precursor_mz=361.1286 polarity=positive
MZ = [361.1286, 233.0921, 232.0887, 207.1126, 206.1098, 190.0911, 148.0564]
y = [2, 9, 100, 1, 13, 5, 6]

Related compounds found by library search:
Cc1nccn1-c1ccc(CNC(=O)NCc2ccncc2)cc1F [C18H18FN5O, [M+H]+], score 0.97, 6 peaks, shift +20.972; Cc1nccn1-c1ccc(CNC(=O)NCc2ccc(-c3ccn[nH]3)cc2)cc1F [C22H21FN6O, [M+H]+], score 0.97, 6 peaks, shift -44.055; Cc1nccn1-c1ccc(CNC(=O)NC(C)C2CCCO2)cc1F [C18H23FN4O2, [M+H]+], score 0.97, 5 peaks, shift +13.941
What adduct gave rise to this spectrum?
[M+H]+
Exact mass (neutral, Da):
360.1209
Deduce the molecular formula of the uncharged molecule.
C15H16F4N4O2
Can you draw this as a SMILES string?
Cc1nccn1-c1ccc(CNC(=O)NCC(O)C(F)(F)F)cc1F
Which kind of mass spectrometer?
Bruker timsTOF Pro 2
CE:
40 eV
Collision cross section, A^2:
174.8
